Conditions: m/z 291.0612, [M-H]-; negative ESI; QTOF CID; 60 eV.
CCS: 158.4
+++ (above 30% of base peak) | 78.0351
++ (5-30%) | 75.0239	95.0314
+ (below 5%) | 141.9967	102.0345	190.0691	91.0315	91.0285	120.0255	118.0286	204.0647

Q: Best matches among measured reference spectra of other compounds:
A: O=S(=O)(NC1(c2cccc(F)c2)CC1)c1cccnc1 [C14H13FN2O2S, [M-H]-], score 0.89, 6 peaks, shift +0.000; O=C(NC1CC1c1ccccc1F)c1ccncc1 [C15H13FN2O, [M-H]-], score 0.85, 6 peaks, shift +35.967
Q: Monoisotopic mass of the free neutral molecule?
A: 292.0682
Q: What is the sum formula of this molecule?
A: C14H13FN2O2S
Q: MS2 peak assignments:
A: 141.9967 C5H4NO2S-, 95.0314 C6H4F-, 78.0351 C5H4N-, 75.0239 C6H3-
Q: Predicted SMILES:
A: O=S(=O)(NC1(c2ccccc2F)CC1)c1cccnc1
